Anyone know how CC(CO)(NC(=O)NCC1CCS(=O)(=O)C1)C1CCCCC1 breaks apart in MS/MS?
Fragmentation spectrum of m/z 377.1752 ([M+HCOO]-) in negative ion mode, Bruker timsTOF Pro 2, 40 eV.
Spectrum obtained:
{63.9632, 77} {110.0620, 27} {148.0444, 999} {156.1387, 23} {174.0227, 209} {174.0307, 76} {182.1190, 964} {331.1692, 129} {331.1890, 24} {332.1790, 28}
